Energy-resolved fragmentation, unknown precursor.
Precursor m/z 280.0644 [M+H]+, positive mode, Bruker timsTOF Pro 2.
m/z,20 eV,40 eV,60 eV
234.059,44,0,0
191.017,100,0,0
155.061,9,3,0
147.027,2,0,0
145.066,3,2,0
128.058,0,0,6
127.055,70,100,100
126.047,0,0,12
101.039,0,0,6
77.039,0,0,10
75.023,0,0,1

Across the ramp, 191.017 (C10H7O2S+) is the base peak at the low end and 127.055 (C10H7+) at the high end.
- Key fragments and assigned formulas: 234.059 C12H12NO2S+; 191.017 C10H7O2S+; 127.055 C10H7+; 126.047 C10H6+; 77.039 C6H5+
- Write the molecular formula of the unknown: C13H13NO4S
- Give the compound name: 2-(N-methylnaphthalene-2-sulfonamido)acetic acid
- Give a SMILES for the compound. CN(CC(=O)O)S(=O)(=O)c1ccc2ccccc2c1
